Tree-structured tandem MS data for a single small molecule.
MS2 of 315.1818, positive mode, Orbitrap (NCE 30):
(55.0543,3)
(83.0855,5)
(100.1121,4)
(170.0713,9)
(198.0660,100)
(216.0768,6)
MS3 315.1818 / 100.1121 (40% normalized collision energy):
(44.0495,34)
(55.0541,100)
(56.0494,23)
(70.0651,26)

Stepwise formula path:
C17H23N4O2+, minus C11H9N3O2 gives C6H14N+
Q: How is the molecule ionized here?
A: [M+H]+
Q: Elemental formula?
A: C17H22N4O2
Q: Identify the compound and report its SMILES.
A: C(CO)(NC(=O)c1cccc(Nc2ncccn2)c1)C(C)CC
